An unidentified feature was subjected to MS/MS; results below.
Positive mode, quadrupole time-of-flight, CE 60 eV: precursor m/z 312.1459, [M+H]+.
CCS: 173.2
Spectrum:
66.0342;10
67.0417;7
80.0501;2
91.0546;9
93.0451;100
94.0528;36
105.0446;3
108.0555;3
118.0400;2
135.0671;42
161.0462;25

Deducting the [M+H]+ adduct from the precursor gives 312.1459 - 1.0073 = 311.1386 Da.
Formula: C16H17N5O2, +1.3 ppm, RDBE 11 (one of 28 candidates at 10 ppm).
Main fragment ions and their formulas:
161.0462 C7H5N4O+, loss of C9H13NO
135.0671 C6H7N4+, loss of C10H11NO2
91.0546 C7H7+, loss of C9H11N5O2; benzyl/tropylium
Substructure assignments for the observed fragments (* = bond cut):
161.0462 *C(=O)Nc1nnc2ccccn12
135.0671 *Nc1nnc2ccccn12
91.0546 *Cc1ccccc1
Pretty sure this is O=C(Nc1nnc2ccccn12)NC(CO)Cc1ccccc1 - formula checks out as C16H17N5O2.
WARNING: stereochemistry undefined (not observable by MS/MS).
